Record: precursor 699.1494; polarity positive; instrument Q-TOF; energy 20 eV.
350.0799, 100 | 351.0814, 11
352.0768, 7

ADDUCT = [2M+H]+
FORMULA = C17H16ClNO5
FRAGMENTS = 350.0799 C17H17ClNO5+
